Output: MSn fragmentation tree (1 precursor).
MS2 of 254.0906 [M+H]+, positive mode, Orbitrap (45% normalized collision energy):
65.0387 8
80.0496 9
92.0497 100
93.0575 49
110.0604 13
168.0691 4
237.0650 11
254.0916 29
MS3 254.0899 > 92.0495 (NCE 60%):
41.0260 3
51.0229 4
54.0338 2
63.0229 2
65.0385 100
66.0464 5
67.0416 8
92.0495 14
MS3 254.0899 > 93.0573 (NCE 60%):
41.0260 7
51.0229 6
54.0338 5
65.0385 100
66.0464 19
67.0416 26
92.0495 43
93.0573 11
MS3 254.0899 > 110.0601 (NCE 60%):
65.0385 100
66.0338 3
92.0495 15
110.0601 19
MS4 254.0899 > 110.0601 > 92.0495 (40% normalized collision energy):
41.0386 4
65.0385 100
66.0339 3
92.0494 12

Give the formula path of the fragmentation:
C12H11F3N3+ -(C6H5F3N2)-> C6H6N+
C12H11F3N3+ -(C6H4F3N2)-> C6H7N+
formula	C12H10F3N3
smiles	FC(F)(F)c1ccnc(NCc2cccnc2)c1
